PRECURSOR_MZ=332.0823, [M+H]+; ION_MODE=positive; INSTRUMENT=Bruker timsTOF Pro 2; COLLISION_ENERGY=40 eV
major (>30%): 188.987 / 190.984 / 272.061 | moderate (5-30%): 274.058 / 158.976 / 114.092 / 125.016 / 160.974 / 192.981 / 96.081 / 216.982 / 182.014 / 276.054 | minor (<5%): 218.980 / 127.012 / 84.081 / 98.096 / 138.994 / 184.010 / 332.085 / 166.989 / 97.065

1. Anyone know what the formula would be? C15H19Cl2NO3
2. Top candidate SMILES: C1(CO)CCN(C(C(=O)OC)c2cccc(Cl)c2Cl)CC1
3. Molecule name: methyl 2-(2,3-dichlorophenyl)-2-[4-(hydroxymethyl)piperidin-1-yl]acetate
